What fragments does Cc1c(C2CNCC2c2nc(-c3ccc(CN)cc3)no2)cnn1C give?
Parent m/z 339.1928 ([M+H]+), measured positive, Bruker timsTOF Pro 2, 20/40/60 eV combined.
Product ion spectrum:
109.0766 (66) "C6H9N2+"; 121.0767 (22) "C7H9N2+"; 123.0922 (16) "C7H11N2+"; 131.0609 (13) "C8H7N2+"; 137.0951 (13); 138.1030 (18) "C7H12N3+"; 149.0716 (24); 150.1029 (46) "C8H12N3+"; 192.1134 (41); 293.1404 (18) "C17H17N4O+"; 322.1666 (100) "C18H20N5O+"; 339.1933 (61) "C18H23N6O+"
Collision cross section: 193.7
